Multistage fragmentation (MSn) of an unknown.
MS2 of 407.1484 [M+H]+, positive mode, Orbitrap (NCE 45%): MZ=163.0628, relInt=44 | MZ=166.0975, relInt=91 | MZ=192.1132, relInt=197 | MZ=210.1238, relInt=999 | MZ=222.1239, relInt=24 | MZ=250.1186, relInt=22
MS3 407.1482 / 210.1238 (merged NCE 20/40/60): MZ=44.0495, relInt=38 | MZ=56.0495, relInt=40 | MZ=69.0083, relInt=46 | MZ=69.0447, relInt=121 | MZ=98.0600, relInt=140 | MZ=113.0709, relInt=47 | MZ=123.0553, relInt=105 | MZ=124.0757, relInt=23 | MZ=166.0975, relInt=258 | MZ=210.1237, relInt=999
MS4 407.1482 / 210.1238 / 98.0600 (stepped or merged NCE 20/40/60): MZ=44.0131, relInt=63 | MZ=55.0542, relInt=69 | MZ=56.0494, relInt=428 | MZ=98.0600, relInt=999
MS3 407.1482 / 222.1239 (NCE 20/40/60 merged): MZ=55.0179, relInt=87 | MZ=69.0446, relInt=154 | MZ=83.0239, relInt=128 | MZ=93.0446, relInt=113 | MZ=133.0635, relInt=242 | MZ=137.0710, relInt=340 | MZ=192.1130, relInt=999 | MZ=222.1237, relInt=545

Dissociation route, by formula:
C19H24ClN4O4+, minus C9H8ClNO2 gives C10H16N3O2+
C19H24ClN4O4+, minus C8H8ClNO2 gives C11H16N3O2+
Q: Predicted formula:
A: C19H23ClN4O4
Q: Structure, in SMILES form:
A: CCc1cc(=O)n(CC(=O)Nc2ccc(OC)c(Cl)c2)c(N2CCOCC2)n1
Q: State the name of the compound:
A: N-(3-CHLORO-4-METHOXYPHENYL)-2-[4-ETHYL-2-(MORPHOLIN-4-YL)-6-OXO-1,6-DIHYDROPYRIMIDIN-1-YL]ACETAMIDE
